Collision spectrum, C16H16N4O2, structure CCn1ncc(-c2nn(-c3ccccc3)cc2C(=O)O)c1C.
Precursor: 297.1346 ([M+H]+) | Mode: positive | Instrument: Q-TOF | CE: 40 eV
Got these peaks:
moz:77.0396 intensity:0.38, moz:104.0501 intensity:0.77, moz:120.0562 intensity:0.17, moz:148.0877 intensity:0.88, moz:176.0826 intensity:0.79, moz:251.0934 intensity:1.00, moz:279.1247 intensity:0.91
